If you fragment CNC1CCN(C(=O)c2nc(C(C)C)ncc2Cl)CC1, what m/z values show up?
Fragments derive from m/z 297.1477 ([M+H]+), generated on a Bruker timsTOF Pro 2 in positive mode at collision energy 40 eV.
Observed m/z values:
<p m="84.0815" h="13"/>, <p m="85.9800" h="7"/>, <p m="112.9910" h="64"/>, <p m="155.0381" h="100"/>, <p m="157.0540" h="4"/>, <p m="183.0330" h="5"/>,
<p m="196.0650" h="9"/>, <p m="212.0596" h="8"/>
CCS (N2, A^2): 166.7
